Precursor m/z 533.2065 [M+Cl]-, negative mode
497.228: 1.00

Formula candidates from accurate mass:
C27H34N2O7 (+1.0 ppm), C22H41Cl2FN4OS (+1.8 ppm), C28H33ClF2N4 (+1.8 ppm); 123 CHNOPSFCl formulas within 5 ppm
Assigned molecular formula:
C27H34N2O7
Can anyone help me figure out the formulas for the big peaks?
497.228 C27H33N2O7-
What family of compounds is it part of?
Carboxylic acids and derivatives / Amino acids, peptides, and analogues
Proposed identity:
Moexipril
Structure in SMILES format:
CCOC(=O)C(CCc1ccccc1)NC(C)C(=O)N1Cc2cc(OC)c(OC)cc2CC1C(=O)O
Which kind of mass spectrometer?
Orbitrap ID-X
Energy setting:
NCE 20%
